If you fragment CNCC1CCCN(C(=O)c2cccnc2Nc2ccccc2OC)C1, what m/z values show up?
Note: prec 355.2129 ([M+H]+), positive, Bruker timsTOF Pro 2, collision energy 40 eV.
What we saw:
> "212.059","999" <C12H8N2O2+>
> "227.082","727" <C13H11N2O2+>
> "184.064","88" <C11H8N2O+>
> "148.076","36"
> "173.072","28" <C10H9N2O+>
> "98.098","23" <C6H12N+>
Ion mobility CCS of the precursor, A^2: 179.7
